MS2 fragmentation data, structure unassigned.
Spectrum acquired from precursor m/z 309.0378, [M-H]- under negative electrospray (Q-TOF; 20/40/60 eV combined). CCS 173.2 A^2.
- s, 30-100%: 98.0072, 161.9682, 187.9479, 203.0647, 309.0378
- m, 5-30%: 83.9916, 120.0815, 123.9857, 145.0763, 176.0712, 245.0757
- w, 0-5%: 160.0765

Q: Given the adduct [M-H]-, what is the neutral mass? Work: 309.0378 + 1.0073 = 310.0451 Da.
Considering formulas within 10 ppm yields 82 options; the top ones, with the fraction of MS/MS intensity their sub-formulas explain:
C7H13F3N2O6S +1.4 ppm, 81%
C13H14N2O3S2 +1.6 ppm, 100%
C10H15FN2O4S2 -2.1 ppm, 100%
C8H15ClN6OS2 +4.3 ppm, 82%
Candidate C13H14N2O3S2 preferred (+1.6 ppm, RDBE 8); candidates such as C10H15FN2O4S2 achieve the same coverage only with more heteroatom kinds.
Product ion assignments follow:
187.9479 C5H2NO3S2-, loss of C8H11N
161.9682 C4H4NO2S2-, loss of C9H9NO
160.0765 C10H10NO-, loss of C3H3NO2S2
120.0815 C8H10N-, loss of C5H3NO3S2
83.9916 C3H2NS-, loss of C10H11NO3S
Confirmed: Cc1cc(C)cc(NC(=O)CS(=O)(=O)c2nccs2)c1 (C13H14N2O3S2).
